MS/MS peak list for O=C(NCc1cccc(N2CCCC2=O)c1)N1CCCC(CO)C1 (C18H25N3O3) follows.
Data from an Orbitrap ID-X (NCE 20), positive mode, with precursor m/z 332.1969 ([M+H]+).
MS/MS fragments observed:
productMz:116.107; intensity:1.00 | productMz:191.118; intensity:0.43 | productMz:174.091; intensity:0.36 | productMz:192.102; intensity:0.18 | productMz:142.086; intensity:0.14
productMz:332.197; intensity:0.11 | productMz:314.186; intensity:0.04 | productMz:98.096; intensity:0.04 | productMz:217.097; intensity:0.03 | productMz:289.191; intensity:0.02
